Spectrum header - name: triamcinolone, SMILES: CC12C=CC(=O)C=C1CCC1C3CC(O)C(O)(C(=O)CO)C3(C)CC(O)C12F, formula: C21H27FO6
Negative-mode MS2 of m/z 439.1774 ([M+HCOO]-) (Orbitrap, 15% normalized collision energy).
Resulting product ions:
"44.9977","23"
"325.1431","135" C20H21O4-
"345.1490","873" C20H22FO4-
"363.1593","1000" C20H24FO5-
"375.1589","33" C21H24FO5-
"393.1701","716" C21H26FO6-
